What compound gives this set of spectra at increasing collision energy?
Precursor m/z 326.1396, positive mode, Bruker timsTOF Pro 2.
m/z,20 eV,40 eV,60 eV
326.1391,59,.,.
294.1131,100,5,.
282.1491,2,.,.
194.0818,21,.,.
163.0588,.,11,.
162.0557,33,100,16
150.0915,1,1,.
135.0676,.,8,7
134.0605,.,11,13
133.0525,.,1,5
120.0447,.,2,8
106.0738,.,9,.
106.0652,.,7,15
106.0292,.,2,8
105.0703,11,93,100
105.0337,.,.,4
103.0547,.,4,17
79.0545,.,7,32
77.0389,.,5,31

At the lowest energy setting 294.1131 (C18H16NO3+) is the base peak; at the highest, 105.0703 (C8H9+) is.
Precursor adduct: [M+H]+. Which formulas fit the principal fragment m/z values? 294.1131 C18H16NO3+; 194.0818 C10H12NO3+; 162.0557 C9H8NO2+; 134.0605 C8H8NO+; 106.0652 C7H8N+; 105.0703 C8H9+; 103.0547 C8H7+; 79.0545 C6H7+. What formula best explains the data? C19H19NO4. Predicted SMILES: COC(=O)c1cccc2c1OCCN2C(=O)Cc1ccccc1C. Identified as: methyl 4-[2-(2-methylphenyl)acetyl]-3,4-dihydro-2H-1,4-benzoxazine-8-carboxylate.
